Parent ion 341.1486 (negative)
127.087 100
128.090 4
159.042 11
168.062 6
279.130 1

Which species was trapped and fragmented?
[M-H]-
From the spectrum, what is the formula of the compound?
C17H21F3N2O2
Any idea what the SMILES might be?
CC(=O)N1CCCC(C(=O)NCc2ccc(C(F)(F)F)cc2C)C1
Instrument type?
Bruker timsTOF Pro 2
Which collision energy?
60 eV
CCS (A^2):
183.0
